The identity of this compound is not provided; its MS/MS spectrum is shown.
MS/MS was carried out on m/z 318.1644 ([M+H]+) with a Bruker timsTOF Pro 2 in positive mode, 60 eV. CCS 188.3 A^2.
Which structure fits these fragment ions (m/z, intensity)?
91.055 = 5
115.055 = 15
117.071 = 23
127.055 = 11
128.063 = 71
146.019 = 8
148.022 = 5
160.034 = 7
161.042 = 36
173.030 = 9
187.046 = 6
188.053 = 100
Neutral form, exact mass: 317.1562. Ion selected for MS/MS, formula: C17H24N3OS+. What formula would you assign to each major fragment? 188.053 C11H10NS+, 187.046 C11H9NS+, 173.030 C10H7NS+, 128.063 C10H8+, 127.055 C10H7+, 117.071 C9H9+, 115.055 C9H7+, 91.055 C7H7+. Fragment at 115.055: C9H7+. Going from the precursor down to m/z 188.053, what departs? C6H14N2O. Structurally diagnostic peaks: 91.055 = benzyl/tropylium. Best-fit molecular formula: C17H23N3OS. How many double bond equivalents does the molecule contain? 8. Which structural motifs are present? alcohol, tertiary amine, benzene ring, piperazine, thiazole. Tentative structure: Cc1ncsc1-c1ccc(CN2CCN(CCO)CC2)cc1.
